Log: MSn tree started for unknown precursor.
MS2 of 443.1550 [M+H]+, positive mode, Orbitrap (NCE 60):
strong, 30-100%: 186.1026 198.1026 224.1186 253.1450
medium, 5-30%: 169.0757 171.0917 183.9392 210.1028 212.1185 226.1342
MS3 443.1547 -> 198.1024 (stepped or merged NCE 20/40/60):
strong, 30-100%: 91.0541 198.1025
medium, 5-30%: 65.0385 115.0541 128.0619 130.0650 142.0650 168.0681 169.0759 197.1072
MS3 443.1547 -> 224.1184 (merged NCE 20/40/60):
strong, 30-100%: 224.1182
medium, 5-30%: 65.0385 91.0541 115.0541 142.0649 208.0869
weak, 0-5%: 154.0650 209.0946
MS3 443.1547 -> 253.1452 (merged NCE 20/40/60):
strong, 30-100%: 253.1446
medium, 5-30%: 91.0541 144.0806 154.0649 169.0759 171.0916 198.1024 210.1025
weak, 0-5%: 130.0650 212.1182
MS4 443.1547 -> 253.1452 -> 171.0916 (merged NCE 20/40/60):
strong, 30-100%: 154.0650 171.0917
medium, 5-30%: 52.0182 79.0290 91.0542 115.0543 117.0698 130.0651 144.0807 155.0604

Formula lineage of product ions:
C22H24FN4O3S+ -(C10H12FNO3S)-> C12H12N3+
C22H24FN4O3S+ -(C8H10FNO3S)-> C14H14N3+
C22H24FN4O3S+ -(C7H7FO3S)-> C15H17N4+ -(C4H6N2)-> C11H11N2+
formula	C22H23FN4O3S
smiles	COc1ccc(F)cc1S(=O)(=O)N1CCN(c2ccc(-c3ccccc3C)nn2)CC1
